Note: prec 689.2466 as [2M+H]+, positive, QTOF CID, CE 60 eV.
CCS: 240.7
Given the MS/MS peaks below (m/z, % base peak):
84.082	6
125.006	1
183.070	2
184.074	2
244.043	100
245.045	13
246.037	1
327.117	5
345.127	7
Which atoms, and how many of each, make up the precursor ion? C36H41N4O6S2+
Structurally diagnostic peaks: 84.082 = tetrahydropyridinium (piperidine type)
Elemental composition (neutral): C18H20N2O3S
Can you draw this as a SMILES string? Cc1ccsc1C(=O)Nc1cccc(C(=O)N2CCCC(O)C2)c1
